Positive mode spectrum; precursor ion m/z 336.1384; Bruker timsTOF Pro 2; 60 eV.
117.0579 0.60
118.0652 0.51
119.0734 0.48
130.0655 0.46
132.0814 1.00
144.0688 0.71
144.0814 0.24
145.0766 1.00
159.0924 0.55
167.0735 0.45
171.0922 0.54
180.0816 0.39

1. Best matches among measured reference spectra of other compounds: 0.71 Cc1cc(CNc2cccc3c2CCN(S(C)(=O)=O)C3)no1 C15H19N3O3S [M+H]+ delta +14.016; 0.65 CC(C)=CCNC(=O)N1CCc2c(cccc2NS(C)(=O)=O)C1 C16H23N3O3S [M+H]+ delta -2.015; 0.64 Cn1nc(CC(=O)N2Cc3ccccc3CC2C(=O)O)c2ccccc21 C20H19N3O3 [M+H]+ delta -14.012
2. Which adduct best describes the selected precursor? [M+H]+
3. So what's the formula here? C16H21N3O3S
4. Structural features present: aniline nitrogen; sulfonamide; benzene ring
5. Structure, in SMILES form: CCS(=O)(=O)N1CCc2c(cccc2NCc2cc(C)on2)C1
6. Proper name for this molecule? 2-(ethanesulfonyl)-N-[(5-methyl-1,2-oxazol-3-yl)methyl]-1,2,3,4-tetrahydroisoquinolin-5-amine
